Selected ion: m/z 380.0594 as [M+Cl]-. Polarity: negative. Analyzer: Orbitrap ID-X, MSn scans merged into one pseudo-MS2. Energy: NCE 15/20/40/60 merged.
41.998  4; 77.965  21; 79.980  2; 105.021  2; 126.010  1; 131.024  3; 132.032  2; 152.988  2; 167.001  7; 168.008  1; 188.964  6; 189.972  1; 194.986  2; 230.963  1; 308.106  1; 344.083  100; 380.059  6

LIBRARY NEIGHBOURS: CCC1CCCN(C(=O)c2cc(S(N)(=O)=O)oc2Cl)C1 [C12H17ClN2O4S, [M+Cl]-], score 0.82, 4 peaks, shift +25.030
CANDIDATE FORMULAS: C11H18ClF2N3O5 (-0.9 ppm), C9H21Cl2N7OS (-1.6 ppm), C7H16F5N5O3S (+1.7 ppm), C14H20ClN3O3S (-4.0 ppm); 42 CHNOPSFCl formulas within 5 ppm
FORMULA: C14H20ClN3O3S
FRAGMENTS: 344.083 C14H19ClN3O3S-; 167.001 C7H4ClN2O-; 77.965 NO2S-
DIAGNOSTIC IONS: 41.998 = cyanate
CLASS: Benzenoids > Benzene and substituted derivatives > Benzenesulfonamides
GROUPS: amide, sulfonamide, benzene ring, piperidine, aryl chloride
NAME: clopamide
SMILES: CC1CCCC(C)N1NC(=O)c1ccc(Cl)c(S(N)(=O)=O)c1
